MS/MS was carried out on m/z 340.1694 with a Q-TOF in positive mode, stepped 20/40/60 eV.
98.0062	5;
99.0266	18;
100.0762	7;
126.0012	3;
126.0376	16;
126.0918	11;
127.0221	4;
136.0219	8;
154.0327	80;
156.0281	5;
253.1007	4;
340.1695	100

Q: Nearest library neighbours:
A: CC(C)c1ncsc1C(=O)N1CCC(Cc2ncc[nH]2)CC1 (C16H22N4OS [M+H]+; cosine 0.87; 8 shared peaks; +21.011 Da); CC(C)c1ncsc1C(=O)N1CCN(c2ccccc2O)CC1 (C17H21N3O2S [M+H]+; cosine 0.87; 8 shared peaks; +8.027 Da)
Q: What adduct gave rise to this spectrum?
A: [M+H]+
Q: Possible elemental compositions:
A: C16H25N3O3S (+1.4 ppm), C14H30NO4PS (-3.5 ppm), C11H26ClN7OS (+3.9 ppm), C18H26ClNO3 (+5.9 ppm), C15H28Cl2FN3 (-6.8 ppm); 41 CHNOPSFCl formulas within 10 ppm
Q: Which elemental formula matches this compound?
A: C16H25N3O3S
Q: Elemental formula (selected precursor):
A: C16H26N3O3S+
Q: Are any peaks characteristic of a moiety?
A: 100.0762 = methylene-morpholinium
Q: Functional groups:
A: amide; tertiary amine; morpholine; thiazole
Q: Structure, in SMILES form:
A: C1(CN2CCOCC2)CN(C(=O)c2scnc2C(C)C)CCO1
